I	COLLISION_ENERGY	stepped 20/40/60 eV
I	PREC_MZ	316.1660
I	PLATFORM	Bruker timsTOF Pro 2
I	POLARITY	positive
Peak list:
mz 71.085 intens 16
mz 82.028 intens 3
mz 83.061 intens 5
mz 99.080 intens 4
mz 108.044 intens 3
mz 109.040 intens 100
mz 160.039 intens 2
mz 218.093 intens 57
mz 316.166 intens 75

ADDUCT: [M+H]+
FRAGMENTS: 218.093 C11H12N3O2+; 109.040 C5H5N2O+; 71.085 C5H11+
FORMULA: C17H21N3O3
SMILES: CCC(CC)C(=O)Oc1ccc(NC(=O)c2cnn(C)c2)cc1
